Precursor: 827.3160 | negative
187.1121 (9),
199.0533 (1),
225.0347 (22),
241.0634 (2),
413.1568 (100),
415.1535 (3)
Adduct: [2M-H]-
Neutral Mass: 414.1613
Formula: C22H26N2O4S
Fragments: 187.1121 C13H15O-
Groups: amide; sulfonamide; benzene ring
Smiles: CC(NC(=O)C1CC12CC(C)(C)Oc1ccccc12)c1cccc(S(N)(=O)=O)c1
Instrument: Bruker timsTOF Pro 2
Collision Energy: 60 eV
Ccs: 272.4
